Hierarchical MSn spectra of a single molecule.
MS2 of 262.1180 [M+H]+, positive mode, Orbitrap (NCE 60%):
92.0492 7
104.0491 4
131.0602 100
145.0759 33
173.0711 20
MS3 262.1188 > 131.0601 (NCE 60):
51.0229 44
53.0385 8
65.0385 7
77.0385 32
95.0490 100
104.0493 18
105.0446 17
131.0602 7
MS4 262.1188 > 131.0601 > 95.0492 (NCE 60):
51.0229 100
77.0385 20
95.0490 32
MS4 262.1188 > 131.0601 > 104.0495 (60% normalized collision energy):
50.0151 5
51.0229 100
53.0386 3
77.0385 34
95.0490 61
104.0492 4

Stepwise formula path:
C13H16N3O3+ -(C5H9NO3)-> C8H7N2+ -(CHN)-> C7H6N+
Question: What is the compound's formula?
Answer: C13H15N3O3
Question: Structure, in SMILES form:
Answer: c1(CCC(=O)NC(C)C(=O)O)nc2ccccc2[nH]1
